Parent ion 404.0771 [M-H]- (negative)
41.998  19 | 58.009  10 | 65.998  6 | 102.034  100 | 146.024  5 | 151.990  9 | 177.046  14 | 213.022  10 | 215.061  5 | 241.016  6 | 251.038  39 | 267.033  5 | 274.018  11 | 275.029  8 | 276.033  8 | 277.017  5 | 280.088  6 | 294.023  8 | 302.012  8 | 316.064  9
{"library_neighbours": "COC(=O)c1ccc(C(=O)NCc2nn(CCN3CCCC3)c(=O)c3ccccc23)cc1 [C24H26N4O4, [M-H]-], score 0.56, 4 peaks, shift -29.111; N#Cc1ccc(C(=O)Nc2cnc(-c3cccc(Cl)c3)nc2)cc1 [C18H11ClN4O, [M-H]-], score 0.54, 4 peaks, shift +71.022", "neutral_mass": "405.0856", "candidate_formulas": "C15H18ClF2N5O2S (+1.5 ppm), C20H15ClF3N3O (-3.0 ppm), C11H17F6NO8 (-3.6 ppm); 99 CHNOPSFCl formulas within 5 ppm", "formula": "C20H15ClF3N3O", "groups": "nitrile, urea, benzene ring, trifluoromethyl, aryl chloride", "smiles": "N1(CC(F)(F)F)C(=O)Nc2ccc(Cl)cc2C1(c1ccc(C#N)cc1)C1CC1", "instrument": "Orbitrap ID-X", "collision_energy": "NCE 60"}
